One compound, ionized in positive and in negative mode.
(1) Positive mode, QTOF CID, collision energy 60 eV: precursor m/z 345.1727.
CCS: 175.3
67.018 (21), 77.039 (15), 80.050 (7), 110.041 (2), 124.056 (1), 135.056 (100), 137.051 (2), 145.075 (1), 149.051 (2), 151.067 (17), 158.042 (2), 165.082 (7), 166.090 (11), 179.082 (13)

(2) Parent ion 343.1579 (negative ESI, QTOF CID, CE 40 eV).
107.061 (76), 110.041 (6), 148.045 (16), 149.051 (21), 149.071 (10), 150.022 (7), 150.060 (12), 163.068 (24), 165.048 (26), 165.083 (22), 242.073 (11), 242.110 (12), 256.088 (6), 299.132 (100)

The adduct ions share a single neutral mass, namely 344.1654 from 345.1727 as [M+H]+; 344.1652 from 343.1579 as [M-H]-.
Formula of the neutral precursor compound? C18H21FN4O2. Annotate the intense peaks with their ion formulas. from the [M-H]- precursor, 299.132 C16H16FN4O-; 165.083 C9H10FN2-; 165.048 C8H6FN2O-; 163.068 C9H8FN2-; 107.061 C6H7N2-. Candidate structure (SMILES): CC1Cc2c(C(=O)N3CCN(C)c4cc(F)ccc43)n[nH]c2C(C)O1.
